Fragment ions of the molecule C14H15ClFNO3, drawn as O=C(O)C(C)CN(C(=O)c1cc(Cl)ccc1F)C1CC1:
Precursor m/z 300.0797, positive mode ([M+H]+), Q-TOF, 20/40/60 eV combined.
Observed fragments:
strong (>30%): 156.9866 [C7H3ClFO+]
medium (5-30%): 108.9845 [C6H2Cl+] 128.9908 [C6H3ClF+] 226.0437 [C11H10ClFNO+] 282.0697 [C14H14ClFNO2+]
weak (<5%): 126.0927 [C7H12NO+]
